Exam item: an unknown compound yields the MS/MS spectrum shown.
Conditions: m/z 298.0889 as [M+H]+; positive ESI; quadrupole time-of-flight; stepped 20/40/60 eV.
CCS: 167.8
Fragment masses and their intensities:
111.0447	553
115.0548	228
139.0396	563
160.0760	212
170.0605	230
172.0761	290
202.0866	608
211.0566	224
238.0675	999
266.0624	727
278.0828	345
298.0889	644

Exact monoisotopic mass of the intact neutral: 297.0813. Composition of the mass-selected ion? C14H14F2NO4+. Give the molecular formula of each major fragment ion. 278.0828 C14H13FNO4+; 266.0624 C13H10F2NO3+; 238.0675 C12H10F2NO2+; 202.0866 C12H12NO2+; 172.0761 C11H10NO+; 170.0605 C11H8NO+; 160.0760 C10H10NO+. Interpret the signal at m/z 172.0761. C11H10NO+. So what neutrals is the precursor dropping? FH (hydrogen fluoride) to 278.0828; CH4O (methanol) to 266.0624. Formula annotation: C14H13F2NO4. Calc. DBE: 8. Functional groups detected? amide; methoxy; benzene ring; furan. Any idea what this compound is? N-[3-(difluoromethoxy)phenyl]-5-(methoxymethyl)furan-2-carboxamide. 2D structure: COCc1ccc(C(=O)Nc2cccc(OC(F)F)c2)o1.
